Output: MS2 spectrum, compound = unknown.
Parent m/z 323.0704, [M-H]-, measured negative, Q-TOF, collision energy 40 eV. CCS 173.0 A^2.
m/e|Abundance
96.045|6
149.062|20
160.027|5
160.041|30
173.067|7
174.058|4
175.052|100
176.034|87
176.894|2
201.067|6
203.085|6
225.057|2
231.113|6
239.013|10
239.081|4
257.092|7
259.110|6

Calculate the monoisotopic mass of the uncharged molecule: 324.0780
Annotated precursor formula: C14H15N2O5S-
Main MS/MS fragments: 239.013 C9H7N2O4S-; 160.041 C9H6NO2-
Formula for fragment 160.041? C9H6NO2-
Q: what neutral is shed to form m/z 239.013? C5H8O
Neutral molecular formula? C14H16N2O5S
Degree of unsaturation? 8
What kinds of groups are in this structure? imide, alcohol, sulfonamide, benzene ring
Identify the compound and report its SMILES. CN1C(=O)c2ccc(S(=O)(=O)NC3CCCC3O)cc2C1=O
